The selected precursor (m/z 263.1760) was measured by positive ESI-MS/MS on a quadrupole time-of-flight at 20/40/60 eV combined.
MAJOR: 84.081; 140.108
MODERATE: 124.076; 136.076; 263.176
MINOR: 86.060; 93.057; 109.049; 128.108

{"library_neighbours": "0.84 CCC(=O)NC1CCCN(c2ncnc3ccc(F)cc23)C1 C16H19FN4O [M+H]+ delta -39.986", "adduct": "[M+H]+", "formula": "C15H22N2O2", "fragments": "140.108 C8H14NO+; 136.076 C8H10NO+; 84.081 C5H10N+", "smiles": "CCC(=O)N1CCC(Nc2cccc(OC)c2)CC1"}
